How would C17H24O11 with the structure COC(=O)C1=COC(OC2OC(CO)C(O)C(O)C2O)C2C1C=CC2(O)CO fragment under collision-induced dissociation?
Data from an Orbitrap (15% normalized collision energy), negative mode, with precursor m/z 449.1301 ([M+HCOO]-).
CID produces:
strong (>30%): 241.0707 403.1236
weak (<5%): 449.1292 44.9976 223.0601 127.0395
